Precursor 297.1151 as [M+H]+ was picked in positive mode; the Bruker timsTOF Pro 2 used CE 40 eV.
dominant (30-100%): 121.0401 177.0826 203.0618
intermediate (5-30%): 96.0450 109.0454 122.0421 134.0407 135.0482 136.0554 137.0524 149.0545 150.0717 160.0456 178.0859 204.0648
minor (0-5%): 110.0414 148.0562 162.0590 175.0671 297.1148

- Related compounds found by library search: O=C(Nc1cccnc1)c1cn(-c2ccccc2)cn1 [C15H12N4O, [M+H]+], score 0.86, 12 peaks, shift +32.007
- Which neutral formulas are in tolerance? C16H13FN4O (+1.6 ppm), C8H20N6O2S2 (-3.7 ppm), C14H18FN2O2P (-3.9 ppm); 35 CHNOPSFCl formulas within 10 ppm
- What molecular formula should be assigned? C16H13FN4O
- What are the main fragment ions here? 203.0618 C11H8FN2O+, 177.0826 C10H10FN2+, 160.0456 C9H5FN2+, 121.0401 C6H5N2O+, 109.0454 C7H6F+
- Neutral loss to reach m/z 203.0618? C5H6N2
- Do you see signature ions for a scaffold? 109.0454 = fluorobenzyl
- What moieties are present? amide; benzene ring; pyridine; pyrazole; aryl fluoride
- Connectivity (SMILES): Cc1cc(C(=O)Nc2cccnc2)nn1-c1ccc(F)cc1
